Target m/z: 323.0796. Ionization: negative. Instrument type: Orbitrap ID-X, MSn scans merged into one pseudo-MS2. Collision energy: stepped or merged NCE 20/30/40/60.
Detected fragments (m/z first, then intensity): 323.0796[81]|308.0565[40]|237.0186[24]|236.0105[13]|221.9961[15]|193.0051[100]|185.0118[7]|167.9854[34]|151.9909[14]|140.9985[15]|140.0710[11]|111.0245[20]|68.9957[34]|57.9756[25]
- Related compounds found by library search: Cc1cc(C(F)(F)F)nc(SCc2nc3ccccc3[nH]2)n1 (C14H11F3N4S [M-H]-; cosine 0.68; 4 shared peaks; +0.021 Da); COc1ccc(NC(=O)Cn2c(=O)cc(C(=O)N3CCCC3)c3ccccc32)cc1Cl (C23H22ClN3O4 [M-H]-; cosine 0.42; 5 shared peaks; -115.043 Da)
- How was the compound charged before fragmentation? [M-H]-
- Deduce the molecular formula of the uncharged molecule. C15H17ClN2O4
- Elemental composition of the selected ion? C15H16ClN2O4-
- NEUTRAL_LOSSES: CH3 (a methyl radical) to 308.0565, C4H9NO (morpholine) to 236.0105
- Functional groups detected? imide; methoxy; tertiary amine; benzene ring; morpholine; aryl chloride
- Which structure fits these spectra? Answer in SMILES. COc1ccc(N2C(=O)CC(N3CCOCC3)C2=O)cc1Cl
